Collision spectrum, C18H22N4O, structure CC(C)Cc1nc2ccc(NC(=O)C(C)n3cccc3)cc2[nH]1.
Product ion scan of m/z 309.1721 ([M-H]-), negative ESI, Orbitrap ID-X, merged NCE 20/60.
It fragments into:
strong (>30%): 187.110 [C11H13N3-] 309.172 [C18H21N4O-]
medium (5-30%): 66.034 [C4H4N-] 144.056 [C8H6N3-] 188.118 [C11H14N3-] 214.098 [C12H12N3O-]
weak (<5%): 41.998 [CNO-] 145.064 [C8H7N3-] 171.043 [C9H5N3O-] 172.051 [C9H6N3O-] 266.116 [C15H14N4O-]
